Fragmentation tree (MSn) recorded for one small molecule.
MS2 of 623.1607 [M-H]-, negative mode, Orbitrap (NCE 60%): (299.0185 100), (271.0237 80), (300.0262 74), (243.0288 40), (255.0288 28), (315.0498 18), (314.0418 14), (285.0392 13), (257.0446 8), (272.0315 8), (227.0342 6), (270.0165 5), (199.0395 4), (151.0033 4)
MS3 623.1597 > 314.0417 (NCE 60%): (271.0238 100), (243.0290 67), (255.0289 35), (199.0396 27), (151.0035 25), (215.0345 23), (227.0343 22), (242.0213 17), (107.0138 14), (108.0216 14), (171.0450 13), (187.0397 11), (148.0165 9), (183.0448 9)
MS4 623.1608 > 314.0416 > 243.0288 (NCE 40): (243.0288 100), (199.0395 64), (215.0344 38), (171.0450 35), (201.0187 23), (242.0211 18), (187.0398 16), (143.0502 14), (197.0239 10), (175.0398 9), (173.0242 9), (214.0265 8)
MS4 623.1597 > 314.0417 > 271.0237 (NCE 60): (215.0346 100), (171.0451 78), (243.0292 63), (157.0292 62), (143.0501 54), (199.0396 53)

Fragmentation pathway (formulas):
C28H31O16- -(C12H21O9)-> C16H10O7- -(C2H3O)-> C14H7O6-
Formula	C28H32O16
Name	Narcissoside
Smiles	COc1cc(-c2oc3cc(O)cc(O)c3c(=O)c2OC2OC(COC3OC(C)C(O)C(O)C3O)C(O)C(O)C2O)ccc1O
